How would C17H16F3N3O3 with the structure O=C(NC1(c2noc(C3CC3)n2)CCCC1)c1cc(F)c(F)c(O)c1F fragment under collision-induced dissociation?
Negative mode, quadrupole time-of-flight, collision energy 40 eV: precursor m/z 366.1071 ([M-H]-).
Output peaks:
strong (>30%): 256.060 [C12H9F3NO2-] 147.006 [C6H2F3O-] 109.041 [C5H5N2O-]
medium (5-30%): 236.054 127.000 [C6HF2O-]
weak (<5%): 234.036 145.998 [C6HF3O-]
CCS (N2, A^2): 188.0
